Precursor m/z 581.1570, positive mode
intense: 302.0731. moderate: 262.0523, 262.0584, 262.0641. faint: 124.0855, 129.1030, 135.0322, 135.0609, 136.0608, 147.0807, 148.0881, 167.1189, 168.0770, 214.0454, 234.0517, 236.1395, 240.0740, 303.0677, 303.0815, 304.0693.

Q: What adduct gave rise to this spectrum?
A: [2M+Na]+
Q: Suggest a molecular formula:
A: C10H12F3N3O3
Q: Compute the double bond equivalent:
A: 5
Q: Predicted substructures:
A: ester; amide; pyrazole; trifluoromethyl
Q: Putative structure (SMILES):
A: N(C(=O)CC(F)(F)F)c1nn(C)cc1C(=O)OCC
Q: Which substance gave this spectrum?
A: ethyl 1-methyl-3-(3,3,3-trifluoropropanamido)-1H-pyrazole-4-carboxylate
Q: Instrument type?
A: Bruker timsTOF Pro 2
Q: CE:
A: 60 eV
Q: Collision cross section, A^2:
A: 232.2
